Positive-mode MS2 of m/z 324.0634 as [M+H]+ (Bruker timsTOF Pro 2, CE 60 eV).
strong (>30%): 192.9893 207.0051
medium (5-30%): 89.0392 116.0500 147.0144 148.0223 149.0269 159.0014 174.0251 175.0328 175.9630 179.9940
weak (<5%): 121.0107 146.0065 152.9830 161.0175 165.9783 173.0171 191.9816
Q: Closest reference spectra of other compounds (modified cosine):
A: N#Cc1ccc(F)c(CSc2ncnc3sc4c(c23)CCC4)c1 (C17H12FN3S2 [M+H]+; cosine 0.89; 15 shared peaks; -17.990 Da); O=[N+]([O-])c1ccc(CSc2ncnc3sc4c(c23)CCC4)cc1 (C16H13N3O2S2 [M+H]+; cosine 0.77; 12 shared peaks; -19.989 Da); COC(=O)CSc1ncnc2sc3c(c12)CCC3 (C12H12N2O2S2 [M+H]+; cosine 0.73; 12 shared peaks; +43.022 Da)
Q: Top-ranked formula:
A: C17H13N3S2
Q: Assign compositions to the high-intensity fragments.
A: 207.0051 C9H7N2S2+; 192.9893 C8H5N2S2+; 148.0223 C8H6NS+; 116.0500 C8H6N+; 89.0392 C7H5+
Q: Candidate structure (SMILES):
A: c12c(SCc3ccc(C#N)cc3)ncnc1sc1c2CCC1
